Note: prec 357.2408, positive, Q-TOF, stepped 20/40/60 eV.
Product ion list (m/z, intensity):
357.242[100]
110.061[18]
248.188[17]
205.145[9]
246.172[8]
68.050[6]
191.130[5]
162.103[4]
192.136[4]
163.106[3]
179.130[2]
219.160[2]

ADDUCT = [M+H]+
FORMULA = C19H28N6O
SMILES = Cc1noc(C)c1CN1CCN(c2ccnc(N3CCCCC3)n2)CC1
